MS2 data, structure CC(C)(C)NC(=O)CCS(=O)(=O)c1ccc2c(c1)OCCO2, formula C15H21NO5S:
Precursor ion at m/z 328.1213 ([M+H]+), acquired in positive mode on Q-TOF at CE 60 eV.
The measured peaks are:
185.008 6
183.012 100 C8H7O3S+
167.988 75
165.000 3 C8H5O2S+
158.992 3
156.996 80 C6H5O3S+
155.016 9 C7H7O2S+
154.009 8 C7H6O2S+
151.040 5
137.006 3 C7H5OS+
134.037 17 C8H6O2+
129.000 9 C5H5O2S+
127.021 3 C6H7OS+
120.021 18 C7H4O2+
110.990 5 C5H3OS+
109.011 4 C6H5S+
107.013 6 C6H3O2+
99.026 4
85.011 6
79.054 5 C6H7+
Ion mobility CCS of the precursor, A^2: 180.1
